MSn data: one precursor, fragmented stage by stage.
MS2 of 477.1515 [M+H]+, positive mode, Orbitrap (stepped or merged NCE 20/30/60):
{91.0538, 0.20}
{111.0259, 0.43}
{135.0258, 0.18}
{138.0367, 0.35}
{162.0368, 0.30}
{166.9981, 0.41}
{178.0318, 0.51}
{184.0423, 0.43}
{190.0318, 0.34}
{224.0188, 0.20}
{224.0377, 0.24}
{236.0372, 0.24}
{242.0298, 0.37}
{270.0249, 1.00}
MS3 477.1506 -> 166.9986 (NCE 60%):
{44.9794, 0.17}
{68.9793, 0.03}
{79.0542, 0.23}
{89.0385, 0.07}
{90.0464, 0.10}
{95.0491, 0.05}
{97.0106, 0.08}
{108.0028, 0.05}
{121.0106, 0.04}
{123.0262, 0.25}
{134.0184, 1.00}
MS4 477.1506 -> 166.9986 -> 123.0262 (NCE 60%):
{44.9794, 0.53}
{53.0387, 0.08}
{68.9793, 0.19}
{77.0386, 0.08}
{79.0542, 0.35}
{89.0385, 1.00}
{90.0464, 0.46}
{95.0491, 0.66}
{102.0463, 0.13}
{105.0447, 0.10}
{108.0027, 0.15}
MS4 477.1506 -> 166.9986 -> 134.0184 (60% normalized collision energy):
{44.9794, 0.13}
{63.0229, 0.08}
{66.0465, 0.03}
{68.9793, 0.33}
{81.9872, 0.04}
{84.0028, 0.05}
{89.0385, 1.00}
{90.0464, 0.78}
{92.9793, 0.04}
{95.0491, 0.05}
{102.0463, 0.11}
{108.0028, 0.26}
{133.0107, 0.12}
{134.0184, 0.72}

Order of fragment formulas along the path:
C23H29N2O5S2+ -(C15H22N2O5)-> C8H7S2+ -(CS)-> C7H7S+
C23H29N2O5S2+ -(C15H22N2O5)-> C8H7S2+ -(HS)-> C8H6S+
{"formula": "C23H28N2O5S2", "smiles": "s1cccc1C1CN(CC(=O)O)C(=O)C(NC(CCc2ccccc2)C(=O)OCC)CS1", "name": "Temocapril"}
